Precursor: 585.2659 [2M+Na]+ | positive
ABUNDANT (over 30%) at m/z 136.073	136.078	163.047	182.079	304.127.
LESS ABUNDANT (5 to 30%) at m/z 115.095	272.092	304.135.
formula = C13H19N3O4
precursor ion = C26H38N6NaO8+
groups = carboxylic acid; amide; methoxy; pyrrolidine; pyrazole
smiles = COCC1(C(=O)O)CCCN1C(=O)Cc1ccnn1C
instrument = Bruker timsTOF Pro 2
collision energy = 60 eV
ccs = 216.7
